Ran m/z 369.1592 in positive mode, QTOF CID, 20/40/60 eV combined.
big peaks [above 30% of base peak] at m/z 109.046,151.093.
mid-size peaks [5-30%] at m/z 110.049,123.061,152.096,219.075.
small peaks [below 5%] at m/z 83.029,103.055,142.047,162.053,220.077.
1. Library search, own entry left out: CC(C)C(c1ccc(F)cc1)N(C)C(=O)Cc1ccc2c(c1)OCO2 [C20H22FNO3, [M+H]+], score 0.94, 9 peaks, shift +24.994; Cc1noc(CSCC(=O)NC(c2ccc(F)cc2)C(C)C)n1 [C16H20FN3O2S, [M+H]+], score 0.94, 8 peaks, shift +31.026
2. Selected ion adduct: [M+H]+
3. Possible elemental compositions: C19H20F4N2O (+2.0 ppm), C11H22ClFN8O3 (+8.6 ppm), C13H28N4O4S2 (-8.9 ppm); 83 CHNOPSFCl formulas within 10 ppm
4. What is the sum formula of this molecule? C19H20F4N2O
5. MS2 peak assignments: 219.075 C9H10F3N2O+
6. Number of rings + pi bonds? 9
7. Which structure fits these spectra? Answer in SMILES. CC(C)C(NCC(=O)Nc1ccccc1C(F)(F)F)c1ccc(F)cc1
